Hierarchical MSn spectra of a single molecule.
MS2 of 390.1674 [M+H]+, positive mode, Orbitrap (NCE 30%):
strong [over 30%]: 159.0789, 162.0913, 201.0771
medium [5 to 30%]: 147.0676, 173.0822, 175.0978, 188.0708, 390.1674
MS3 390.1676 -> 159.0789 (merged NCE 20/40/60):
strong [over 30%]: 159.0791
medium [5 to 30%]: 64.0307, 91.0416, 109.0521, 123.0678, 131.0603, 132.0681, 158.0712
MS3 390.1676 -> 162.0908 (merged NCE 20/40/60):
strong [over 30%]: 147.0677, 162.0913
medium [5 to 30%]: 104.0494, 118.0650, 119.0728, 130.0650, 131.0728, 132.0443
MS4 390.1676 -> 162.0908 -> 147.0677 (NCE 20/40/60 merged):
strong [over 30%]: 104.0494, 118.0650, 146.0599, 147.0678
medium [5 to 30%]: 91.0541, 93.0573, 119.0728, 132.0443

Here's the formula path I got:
C20H20N7O2+ -(C11H11N4O2)-> C9H9N3+
- Which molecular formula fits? C20H19N7O2
- Translate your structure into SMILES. COc1ccc(-n2nnc(C(=O)NCc3ccnc(-n4ccnc4)c3)c2C)cc1
